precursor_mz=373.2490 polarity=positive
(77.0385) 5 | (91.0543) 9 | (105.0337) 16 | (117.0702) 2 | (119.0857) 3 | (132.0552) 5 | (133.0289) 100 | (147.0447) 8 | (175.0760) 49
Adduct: [M+H]+
Candidate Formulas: C22H32N2O3 (+1.2 ppm), C12H30F2N8O3 (+2.2 ppm), C21H37ClO3 (-3.8 ppm), C17H30F2N6O (-8.6 ppm); 30 CHNOPSFCl formulas within 10 ppm
Formula: C22H32N2O3
Smiles: CC1CN(C(=O)C(C)(C)C)CC(C)N1C(=O)c1cccc2c1OCC2(C)C
Instrument: Bruker timsTOF Pro 2
Collision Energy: 60 eV
Ccs: 195.0
